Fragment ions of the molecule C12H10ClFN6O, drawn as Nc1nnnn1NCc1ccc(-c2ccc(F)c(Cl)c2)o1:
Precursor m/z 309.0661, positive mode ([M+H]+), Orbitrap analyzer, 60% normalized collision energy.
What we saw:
146.052: 999 = C10H7F+; 156.985: 187; 167.006: 82 = C9H5ClF+; 173.051: 73; 181.021: 42 = C10H7ClF+; 209.016: 388 = C11H7ClFO+
